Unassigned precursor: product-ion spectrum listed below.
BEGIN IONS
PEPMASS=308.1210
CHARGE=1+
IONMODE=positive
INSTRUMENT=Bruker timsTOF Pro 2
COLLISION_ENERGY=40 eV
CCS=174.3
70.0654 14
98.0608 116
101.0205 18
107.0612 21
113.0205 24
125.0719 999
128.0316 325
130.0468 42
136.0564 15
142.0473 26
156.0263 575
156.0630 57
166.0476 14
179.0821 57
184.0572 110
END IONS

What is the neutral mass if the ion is [M+H]+? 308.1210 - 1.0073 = 307.1137 Da.
formula_candidates=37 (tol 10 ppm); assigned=C15H15F2N3O2; error=+1.6 ppm; rdbe=9
Fragment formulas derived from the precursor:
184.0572 C9H8F2NO+, loss of C6H8N2O
179.0821 C9H11N2O2+, loss of C6H5F2N
156.0630 C8H8F2N+, loss of C7H8N2O2
156.0263 C7H4F2NO+, loss of C8H12N2O
130.0468 C6H6F2N+, loss of C9H10N2O2
128.0316 C6H4F2N+, loss of C9H12N2O2
Portions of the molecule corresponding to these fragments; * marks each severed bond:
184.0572 *CCC(=O)Nc1cc(F)cc(F)c1
179.0821 *C(=O)CCn1cnc(C)c(C)c1=O
156.0263 *C(=O)Nc1cc(F)cc(F)c1
130.0468 *Nc1cc(F)cc(F)c1
The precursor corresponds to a C15H15F2N3O2 species with structure O=C(CCn1cnc(C)c(C)c1=O)Nc1cc(F)cc(F)c1.
